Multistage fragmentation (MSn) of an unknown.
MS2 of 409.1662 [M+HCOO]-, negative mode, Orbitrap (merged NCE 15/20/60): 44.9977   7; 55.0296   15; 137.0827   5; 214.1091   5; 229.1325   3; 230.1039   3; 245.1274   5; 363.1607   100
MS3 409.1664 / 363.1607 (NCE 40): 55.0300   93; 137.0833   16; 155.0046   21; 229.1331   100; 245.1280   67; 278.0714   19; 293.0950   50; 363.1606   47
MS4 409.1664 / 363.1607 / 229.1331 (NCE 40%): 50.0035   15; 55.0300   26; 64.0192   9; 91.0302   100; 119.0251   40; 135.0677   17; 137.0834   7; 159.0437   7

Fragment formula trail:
C17H25N6O4S-, minus CH2O2 gives C16H23N6O2S-, minus C4H8NO2S gives C12H15N5-
FORMULA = C16H24N6O2S
SMILES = CC(C)c1nnc(CNc2ccc(S(=O)(=O)N3CCCC3)cn2)n1C
